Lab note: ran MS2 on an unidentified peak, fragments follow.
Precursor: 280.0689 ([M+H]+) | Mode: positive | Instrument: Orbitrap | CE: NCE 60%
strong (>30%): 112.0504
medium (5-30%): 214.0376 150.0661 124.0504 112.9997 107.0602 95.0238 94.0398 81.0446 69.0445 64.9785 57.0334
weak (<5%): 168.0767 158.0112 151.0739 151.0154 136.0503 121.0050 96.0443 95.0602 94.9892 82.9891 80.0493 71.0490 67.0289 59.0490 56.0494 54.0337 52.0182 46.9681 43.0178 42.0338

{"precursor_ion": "C8H15N3O6P+", "formula": "C8H14N3O6P", "class": "Pyrimidines and pyrimidine derivatives", "groups": "alcohol, pyrimidine", "smiles": "Nc1ccn(CC(CO)OCP(=O)(O)O)c(=O)n1", "name": "Cidofovir"}
